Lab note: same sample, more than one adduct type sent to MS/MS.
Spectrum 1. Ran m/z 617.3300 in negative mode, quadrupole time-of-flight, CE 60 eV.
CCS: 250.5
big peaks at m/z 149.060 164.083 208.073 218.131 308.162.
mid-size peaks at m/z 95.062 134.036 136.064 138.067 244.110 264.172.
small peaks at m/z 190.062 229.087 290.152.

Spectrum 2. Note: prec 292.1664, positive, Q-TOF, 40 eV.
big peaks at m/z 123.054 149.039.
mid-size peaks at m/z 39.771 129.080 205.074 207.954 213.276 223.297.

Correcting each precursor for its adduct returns 309.1686 from 617.3300 as [2M-H]-, 309.1697 from 292.1664 as [M+H-H2O]+.
Q: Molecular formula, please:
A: C15H23N3O4
Q: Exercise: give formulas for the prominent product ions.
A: from the [2M-H]- precursor, 308.162 C15H22N3O4-; 218.131 C12H16N3O-; 208.073 C9H10N3O3-; 164.083 C8H10N3O-; 149.060 C9H9O2-
Q: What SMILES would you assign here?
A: CCOC1CC(NC(=O)c2cn(C)nc2C)(C(=O)O)C1(C)C
Q: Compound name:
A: 1-(1,3-dimethyl-1H-pyrazole-4-amido)-3-ethoxy-2,2-dimethylcyclobutane-1-carboxylic acid
